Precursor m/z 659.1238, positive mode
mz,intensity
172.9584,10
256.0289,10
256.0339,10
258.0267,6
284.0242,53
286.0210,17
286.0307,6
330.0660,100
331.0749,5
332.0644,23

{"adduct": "[2M+H]+", "formula": "C15H17Cl2NO3", "smiles": "CCOC(=O)C1CCCN(C(=O)c2cc(Cl)cc(Cl)c2)C1", "instrument": "Bruker timsTOF Pro 2", "collision_energy": "40 eV", "ccs": "239.3"}
